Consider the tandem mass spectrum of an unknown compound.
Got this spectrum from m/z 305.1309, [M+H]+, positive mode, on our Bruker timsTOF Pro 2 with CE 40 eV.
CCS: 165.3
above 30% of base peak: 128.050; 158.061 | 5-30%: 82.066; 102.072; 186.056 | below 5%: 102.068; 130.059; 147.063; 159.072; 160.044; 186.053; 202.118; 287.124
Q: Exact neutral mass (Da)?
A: 304.1223
Q: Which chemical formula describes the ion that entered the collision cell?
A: C16H18FN2O3+
Q: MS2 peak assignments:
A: 128.050 C9H6N+, 102.072 C5H9FN+, 82.066 C5H8N+
Q: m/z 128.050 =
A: C9H6N+
Q: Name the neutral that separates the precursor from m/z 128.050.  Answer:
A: C7H12FNO3
Q: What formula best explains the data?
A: C16H17FN2O3
Q: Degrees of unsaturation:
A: 9
Q: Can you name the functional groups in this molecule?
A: amide, alcohol, benzene ring, pyridine, pyrrolidine
Q: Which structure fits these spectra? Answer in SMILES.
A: O=C(Cn1ccc2ccccc2c1=O)N1CC(F)CC1CO
